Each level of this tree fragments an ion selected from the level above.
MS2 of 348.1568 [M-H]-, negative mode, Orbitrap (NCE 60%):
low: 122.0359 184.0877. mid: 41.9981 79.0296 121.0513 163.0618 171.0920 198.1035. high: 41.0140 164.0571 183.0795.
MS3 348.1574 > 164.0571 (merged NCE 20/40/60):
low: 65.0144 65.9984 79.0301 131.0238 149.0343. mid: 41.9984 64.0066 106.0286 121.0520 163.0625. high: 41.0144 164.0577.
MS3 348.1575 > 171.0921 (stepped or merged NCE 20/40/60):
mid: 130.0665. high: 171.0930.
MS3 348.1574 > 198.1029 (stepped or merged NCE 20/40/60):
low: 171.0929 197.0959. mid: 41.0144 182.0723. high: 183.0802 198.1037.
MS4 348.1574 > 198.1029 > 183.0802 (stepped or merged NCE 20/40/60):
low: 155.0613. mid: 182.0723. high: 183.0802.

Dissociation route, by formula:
C18H18N7O- -(C12H12N2)-> C6H6N5O-
C18H18N7O- -(C7H7N5O)-> C11H11N2-
C18H18N7O- -(C6H6N4O)-> C12H12N3- -(CH3)-> C11H9N3-
formula: C18H19N7O
smiles: Cc1ccc(C)c(-n2ncc(Nc3nc4c(cnn4C)c(=O)[nH]3)c2C)c1
